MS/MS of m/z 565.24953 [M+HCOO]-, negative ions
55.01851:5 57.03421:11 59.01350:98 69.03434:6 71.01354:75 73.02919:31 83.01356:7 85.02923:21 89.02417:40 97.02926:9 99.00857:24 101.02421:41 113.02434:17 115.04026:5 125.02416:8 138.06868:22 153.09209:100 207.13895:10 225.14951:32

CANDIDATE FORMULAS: C18H41N4O11P (+0.7 ppm), C24H40O12 (-1.2 ppm), C19H43ClFN6O3PS (-2.7 ppm); 139 CHNOPSFCl formulas within 5 ppm
FORMULA: C24H40O12
DIAGNOSTIC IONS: 113.02434 = hexuronic-acid or hexose ring fragment; 59.01350 = acetate or sugar cross-ring ion
CLASS: Lipids and lipid-like molecules > Fatty Acyls > Fatty acyl glycosides
NP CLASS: Terpenoids / Apocarotenoids
SMILES: CC(C=CC1(O)C(C)CC(=O)CC1(C)C)OC1OC(COC2OCC(O)C(O)C2O)C(O)C(O)C1O
REPORTED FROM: Alangium platanifolium
INSTRUMENT: Orbitrap ID-X
COLLISION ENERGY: 60% (normalized)
